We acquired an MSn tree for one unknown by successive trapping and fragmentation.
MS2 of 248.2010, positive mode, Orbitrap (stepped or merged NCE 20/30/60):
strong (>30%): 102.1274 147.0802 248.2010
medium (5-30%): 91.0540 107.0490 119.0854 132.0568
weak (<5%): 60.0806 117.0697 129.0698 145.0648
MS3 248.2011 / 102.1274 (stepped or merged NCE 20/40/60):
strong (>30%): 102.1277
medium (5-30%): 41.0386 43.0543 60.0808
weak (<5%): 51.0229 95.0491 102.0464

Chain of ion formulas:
C16H26NO+, minus C10H10O gives C6H16N+
Adduct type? [M+H]+. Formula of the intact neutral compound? C16H25NO. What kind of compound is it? Benzenoids / Tetralins. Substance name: 8-OH-Dpat. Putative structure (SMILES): C1c2c(O)cccc2CCC1N(CCC)CCC.
